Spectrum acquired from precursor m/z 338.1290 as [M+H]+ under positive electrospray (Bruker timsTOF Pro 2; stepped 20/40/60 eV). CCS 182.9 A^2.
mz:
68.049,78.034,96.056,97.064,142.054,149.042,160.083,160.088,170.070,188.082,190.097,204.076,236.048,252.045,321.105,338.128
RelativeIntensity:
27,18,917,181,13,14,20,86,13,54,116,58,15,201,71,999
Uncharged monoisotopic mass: 337.1209. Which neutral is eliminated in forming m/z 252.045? C4H10N2. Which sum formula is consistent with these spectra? C14H19N5O3S. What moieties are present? primary amine, sulfonamide, benzene ring, pyrrolidine. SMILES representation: Cn1ncnc1COc1ccc(S(=O)(=O)N2CCC(N)C2)cc1.
